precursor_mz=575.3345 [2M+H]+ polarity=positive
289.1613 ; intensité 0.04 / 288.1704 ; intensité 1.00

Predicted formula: C16H21N3O2
MS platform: Bruker timsTOF Pro 2
Collision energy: 20 eV
Collision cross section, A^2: 253.6
